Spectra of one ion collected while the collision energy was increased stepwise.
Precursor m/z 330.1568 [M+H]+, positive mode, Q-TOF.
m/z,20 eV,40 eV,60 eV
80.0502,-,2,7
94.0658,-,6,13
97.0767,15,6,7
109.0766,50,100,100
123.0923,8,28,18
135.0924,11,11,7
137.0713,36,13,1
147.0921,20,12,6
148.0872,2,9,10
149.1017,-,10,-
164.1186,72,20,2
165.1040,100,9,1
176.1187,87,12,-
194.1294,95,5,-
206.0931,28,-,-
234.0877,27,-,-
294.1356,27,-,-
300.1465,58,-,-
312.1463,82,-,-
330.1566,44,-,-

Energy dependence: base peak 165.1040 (C9H13N2O+) at low CE -> 109.0766 (C6H9N2+) at high CE.
{"formula": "C16H19N5O3", "smiles": "Cc1nn(C)cc1C1OCCC1NCc1nc(-c2ccco2)no1"}
